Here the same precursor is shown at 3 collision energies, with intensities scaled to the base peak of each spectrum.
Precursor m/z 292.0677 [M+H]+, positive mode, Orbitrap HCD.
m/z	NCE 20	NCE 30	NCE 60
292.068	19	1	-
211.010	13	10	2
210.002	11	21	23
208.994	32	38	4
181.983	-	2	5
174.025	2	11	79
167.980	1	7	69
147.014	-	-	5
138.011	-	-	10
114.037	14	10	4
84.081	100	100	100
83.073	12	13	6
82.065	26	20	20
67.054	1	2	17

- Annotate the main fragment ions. 211.010 C9H8ClN2S+; 210.002 C9H7ClN2S+; 208.994 C9H6ClN2S+; 174.025 C9H6N2S+; 84.081 C5H10N+; 83.073 C5H9N+; 82.065 C5H8N+; 67.054 C5H7+
- What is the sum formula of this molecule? C14H14ClN3S
- So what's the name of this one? CPTH2
- Write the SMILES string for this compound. Clc1ccc(-c2csc(NN=C3CCCC3)n2)cc1
